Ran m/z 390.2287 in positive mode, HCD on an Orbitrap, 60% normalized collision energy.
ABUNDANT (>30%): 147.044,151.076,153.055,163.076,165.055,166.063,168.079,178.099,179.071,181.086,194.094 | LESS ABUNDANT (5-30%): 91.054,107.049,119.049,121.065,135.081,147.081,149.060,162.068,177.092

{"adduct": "[M+NH4]+", "neutral_mass": "372.1937", "candidate_formulas": "C13H30FN4O5P (+2.9 ppm), C13H33N4O4PS (-3.1 ppm), C22H28O5 (+3.2 ppm), C20H25FN4O2 (-3.4 ppm), C12H26F2N6O5 (+4.3 ppm); 31 CHNOPSFCl formulas within 5 ppm", "formula": "C22H28O5", "smiles": "C=CCc1ccc(OC(C)Cc2cc(OC)c(OC)c(OC)c2)c(OC)c1"}
